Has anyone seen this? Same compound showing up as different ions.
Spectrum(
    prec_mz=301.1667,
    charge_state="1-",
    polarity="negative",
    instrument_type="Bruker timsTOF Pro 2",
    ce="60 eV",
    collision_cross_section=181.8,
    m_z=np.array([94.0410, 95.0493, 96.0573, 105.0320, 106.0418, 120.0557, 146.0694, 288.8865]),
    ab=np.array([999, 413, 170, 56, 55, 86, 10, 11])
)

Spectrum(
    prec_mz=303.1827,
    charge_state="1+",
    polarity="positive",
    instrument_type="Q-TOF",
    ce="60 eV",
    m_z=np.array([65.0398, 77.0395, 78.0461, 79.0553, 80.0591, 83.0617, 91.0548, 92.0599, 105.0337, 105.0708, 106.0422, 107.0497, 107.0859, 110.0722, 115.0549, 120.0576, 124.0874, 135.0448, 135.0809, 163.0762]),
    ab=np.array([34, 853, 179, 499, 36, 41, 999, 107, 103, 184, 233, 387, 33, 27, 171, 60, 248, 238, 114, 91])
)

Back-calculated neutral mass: 302.1740 from 301.1667 as [M-H]-; 302.1754 from 303.1827 as [M+H]+.
What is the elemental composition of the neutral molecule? C16H22N4O2
Which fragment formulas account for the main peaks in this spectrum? from the [M-H]- precursor, 120.0557 C6H6N3-; 106.0418 C5H4N3-; 96.0573 C4H6N3-; 94.0410 C4H4N3-
Proposed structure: CCOc1cc(C(=O)NCC(C)c2nncn2C)ccc1C
Common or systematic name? 3-ethoxy-4-methyl-N-[2-(4-methyl-4H-1,2,4-triazol-3-yl)propyl]benzamide
